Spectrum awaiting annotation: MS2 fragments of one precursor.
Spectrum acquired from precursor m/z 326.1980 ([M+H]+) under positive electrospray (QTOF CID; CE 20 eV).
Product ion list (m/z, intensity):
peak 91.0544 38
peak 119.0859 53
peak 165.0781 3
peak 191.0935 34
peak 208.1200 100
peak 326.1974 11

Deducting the [M+H]+ adduct from the precursor gives 326.1980 - 1.0073 = 325.1907 Da.
Exam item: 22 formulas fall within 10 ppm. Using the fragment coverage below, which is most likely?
C18H23N5O +1.4 ppm, 99%
C15H24FN5O2 -2.1 ppm, 99%
C15H27N5OS -8.9 ppm, 99%
Coverage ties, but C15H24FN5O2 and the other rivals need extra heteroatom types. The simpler C18H23N5O is right (+1.4 ppm; RDBE 10).
Working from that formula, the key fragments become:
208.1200 C9H14N5O+, loss of C9H10
191.0935 C9H11N4O+, loss of C9H13N
119.0859 C9H11+, loss of C9H13N5O
91.0544 C7H7+, loss of C11H17N5O; benzyl/tropylium
Q: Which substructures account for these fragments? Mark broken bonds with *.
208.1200 *N1CCN(c2ccc(C(N)=O)nn2)CC1
119.0859 *C(CC)c1ccccc1
91.0544 *C(*)c1ccccc1
Hence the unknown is CCC(c1ccccc1)N1CCN(c2ccc(C(N)=O)nn2)CC1, corresponding to C18H23N5O.
